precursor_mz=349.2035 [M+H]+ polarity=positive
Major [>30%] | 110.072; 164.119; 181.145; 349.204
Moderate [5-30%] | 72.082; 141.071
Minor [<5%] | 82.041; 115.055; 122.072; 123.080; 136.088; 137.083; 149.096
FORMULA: C21H24N4O
FRAGMENTS: 181.145 C9H17N4+, 164.119 C9H14N3+, 141.071 C11H9+, 110.072 C5H8N3+, 82.041 C3H4N3+, 72.082 C4H10N+
SMILES: CC(C)C(NC(=O)Cc1cccc2ccccc12)c1nnc2n1CCC2
NAME: N-(2-methyl-1-{5H,6H,7H-pyrrolo[2,1-c][1,2,4]triazol-3-yl}propyl)-2-(naphthalen-1-yl)acetamide
INSTRUMENT: Bruker timsTOF Pro 2
COLLISION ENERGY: stepped 20/40/60 eV
CCS: 181.2
